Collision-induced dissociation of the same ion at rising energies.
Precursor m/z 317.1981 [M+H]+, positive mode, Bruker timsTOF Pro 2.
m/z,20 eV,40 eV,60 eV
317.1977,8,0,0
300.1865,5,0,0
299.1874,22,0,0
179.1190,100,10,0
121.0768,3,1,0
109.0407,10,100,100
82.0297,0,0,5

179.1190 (C10H15N2O+) rules the low-energy spectrum, and 109.0407 (C5H5N2O+) rules the high-energy one.
- Peak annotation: 299.1874 C17H23N4O+, 179.1190 C10H15N2O+, 109.0407 C5H5N2O+
- Top-ranked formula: C17H24N4O2
- Resolved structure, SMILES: CCC(CC)n1ncc(C(=O)NC(CO)c2ccccn2)c1C
